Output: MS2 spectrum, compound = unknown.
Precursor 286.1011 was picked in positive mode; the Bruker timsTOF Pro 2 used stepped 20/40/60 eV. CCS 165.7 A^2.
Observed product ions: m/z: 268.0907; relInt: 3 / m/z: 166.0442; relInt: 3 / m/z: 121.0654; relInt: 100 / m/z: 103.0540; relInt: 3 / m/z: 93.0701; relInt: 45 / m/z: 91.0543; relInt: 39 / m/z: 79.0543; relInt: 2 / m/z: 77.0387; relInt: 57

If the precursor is [M+H]+, then M = 286.1011 - 1.0073 = 285.0938 Da.
30 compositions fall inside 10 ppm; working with C15H15N3OS (+0.8 ppm; RDBE 10).
Diagnostic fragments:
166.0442 C7H8N3S+, loss of C8H8O
121.0654 C8H9O+, loss of C7H7N3S
103.0540 C8H7+, loss of C7H9N3OS
93.0701 C7H9+, loss of C8H7N3OS
91.0543 C7H7+, loss of C8H9N3OS; benzyl/tropylium
77.0387 C6H5+, loss of C9H11N3OS; phenyl
Substructure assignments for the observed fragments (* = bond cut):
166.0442 *Sc1nnc(C)c(C)c1C#N
121.0654 *Cc1ccc(CO)cc1
103.0540 *Cc1ccc(C*)cc1
77.0387 *c1ccc(*)cc1
Identity: 3-({[4-(hydroxymethyl)phenyl]methyl}sulfanyl)-5,6-dimethylpyridazine-4-carbonitrile, C15H15N3OS, structure n1nc(SCc2ccc(CO)cc2)c(C#N)c(C)c1C.
